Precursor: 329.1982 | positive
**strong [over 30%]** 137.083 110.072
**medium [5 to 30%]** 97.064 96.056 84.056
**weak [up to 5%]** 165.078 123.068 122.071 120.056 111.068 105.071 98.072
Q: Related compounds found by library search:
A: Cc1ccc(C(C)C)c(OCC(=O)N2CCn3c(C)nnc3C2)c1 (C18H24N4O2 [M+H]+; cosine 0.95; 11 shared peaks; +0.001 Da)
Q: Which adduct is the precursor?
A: [M+H]+
Q: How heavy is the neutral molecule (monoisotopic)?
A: 328.1899
Q: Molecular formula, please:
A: C18H24N4O2
Q: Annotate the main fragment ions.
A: 137.083 C6H9N4+, 110.072 C5H8N3+, 96.056 C4H6N3+, 84.056 C3H6N3+
Q: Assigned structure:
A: Cc1ccc(C(C)C)cc1OCC(=O)N1CCn2c(C)nnc2C1
Q: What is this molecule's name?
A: 2-[2-methyl-5-(propan-2-yl)phenoxy]-1-{3-methyl-5H,6H,7H,8H-[1,2,4]triazolo[4,3-a]pyrazin-7-yl}ethan-1-one
Q: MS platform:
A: Bruker timsTOF Pro 2
Q: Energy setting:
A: 60 eV
Q: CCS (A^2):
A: 173.4
